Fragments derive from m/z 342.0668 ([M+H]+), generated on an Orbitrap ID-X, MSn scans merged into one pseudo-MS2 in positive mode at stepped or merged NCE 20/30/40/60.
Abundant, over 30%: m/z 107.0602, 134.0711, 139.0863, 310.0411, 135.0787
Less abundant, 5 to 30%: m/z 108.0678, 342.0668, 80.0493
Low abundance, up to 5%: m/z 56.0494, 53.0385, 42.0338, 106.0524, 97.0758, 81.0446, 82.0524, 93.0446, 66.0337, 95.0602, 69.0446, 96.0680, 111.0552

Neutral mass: 341.0601
Formulas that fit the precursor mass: C14H16ClN3O3S (-1.7 ppm), C15H8F5N3O (+2.3 ppm), C13H13F5NO2P (-2.6 ppm), C11H11N5O8 (-3.6 ppm); 56 CHNOPSFCl formulas within 5 ppm
MolecularFormula: C14H16ClN3O3S
Major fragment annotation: 139.0863 C7H11N2O+; 134.0711 C7H8N3+; 107.0602 C6H7N2+
Propose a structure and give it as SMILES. n1(C)ccnc1C1(OC)CN(S(=O)(=O)c2cccc(Cl)c2)C1
